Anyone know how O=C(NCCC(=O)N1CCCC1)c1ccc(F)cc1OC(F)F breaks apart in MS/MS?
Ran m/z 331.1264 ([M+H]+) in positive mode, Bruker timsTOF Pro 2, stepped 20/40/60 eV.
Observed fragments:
72.081 24 C4H10N+
83.029 3 C5H4F+
98.060 6 C5H8NO+
111.024 3 C6H4FO+
113.020 16 C6H3F2+
126.092 34 C7H12NO+
139.020 56
141.016 18
189.016 100 C8H4F3O2+
218.043 9 C9H7F3NO2+
260.053 46 C11H9F3NO3+
331.126 27 C15H18F3N2O3+
Collision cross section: 172.3
